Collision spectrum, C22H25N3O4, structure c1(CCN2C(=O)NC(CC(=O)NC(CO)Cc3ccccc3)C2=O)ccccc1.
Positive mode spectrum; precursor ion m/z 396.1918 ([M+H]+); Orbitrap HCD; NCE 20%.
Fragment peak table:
91.0542 6
105.0699 4
117.0698 16
134.0964 16
152.1070 14
203.0817 2
244.1081 12
245.0921 6
335.1755 10
378.1816 100
396.1920 8
